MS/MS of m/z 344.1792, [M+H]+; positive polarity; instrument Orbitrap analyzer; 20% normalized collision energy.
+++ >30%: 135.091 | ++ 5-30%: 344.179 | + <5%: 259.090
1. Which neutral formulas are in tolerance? C19H25N3OS (+0.3 ppm), C15H28ClF2NO3 (-1.9 ppm), C11H29N5O3S2 (+2.2 ppm), C16H23F6N (-4.5 ppm), C10H25N5O8 (+4.7 ppm); 22 CHNOPSFCl formulas within 5 ppm
2. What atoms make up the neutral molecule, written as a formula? C19H25N3OS
3. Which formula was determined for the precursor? C19H26N3OS+
4. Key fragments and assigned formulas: 135.091 C8H11N2+
5. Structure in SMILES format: Cn1nc(CN(C(=O)Cc2cccs2)C2CCCC2)cc1C1CC1
